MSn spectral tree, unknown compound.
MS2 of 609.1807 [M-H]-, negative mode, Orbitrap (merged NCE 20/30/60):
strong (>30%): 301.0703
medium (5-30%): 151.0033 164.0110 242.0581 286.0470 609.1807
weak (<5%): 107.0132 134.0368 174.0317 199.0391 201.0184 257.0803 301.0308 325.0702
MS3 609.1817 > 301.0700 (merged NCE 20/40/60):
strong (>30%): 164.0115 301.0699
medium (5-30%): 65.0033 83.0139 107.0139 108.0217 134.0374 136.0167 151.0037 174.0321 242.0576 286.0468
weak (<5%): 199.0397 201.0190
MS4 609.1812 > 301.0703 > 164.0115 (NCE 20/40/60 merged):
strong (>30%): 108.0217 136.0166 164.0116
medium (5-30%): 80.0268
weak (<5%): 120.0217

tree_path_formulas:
C28H33O15- -(C12H20O9)-> C16H13O6- -(C8H9O2)-> C8H4O4-
formula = C28H34O15
class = Phenylpropanoids and polyketides > Flavonoids > Flavonoid glycosides
np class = Shikimates and Phenylpropanoids / Flavonoids
smiles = COc1ccc(C2CC(=O)c3c(O)cc(OC4OC(COC5OC(C)C(O)C(O)C5O)C(O)C(O)C4O)cc3O2)cc1O
name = hesperidin
